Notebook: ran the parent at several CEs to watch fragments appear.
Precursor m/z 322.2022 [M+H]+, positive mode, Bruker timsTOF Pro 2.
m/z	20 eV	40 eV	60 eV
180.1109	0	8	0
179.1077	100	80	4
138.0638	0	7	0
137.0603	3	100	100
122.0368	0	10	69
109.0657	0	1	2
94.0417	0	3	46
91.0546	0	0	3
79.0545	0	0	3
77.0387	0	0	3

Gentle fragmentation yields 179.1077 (C11H15O2+) as the main ion, while stronger fragmentation makes 137.0603 (C8H9O2+) the main ion.
Fragments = 179.1077 C11H15O2+, 137.0603 C8H9O2+, 122.0368 C7H6O2+, 94.0417 C6H6O+
Formula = C18H27NO4
Name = 9-[(4-methoxy-3-propoxyphenyl)methyl]-2,6-dioxa-9-azaspiro[4.5]decane
Smiles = CCCOc1cc(CN2CCOC3(CCOC3)C2)ccc1OC
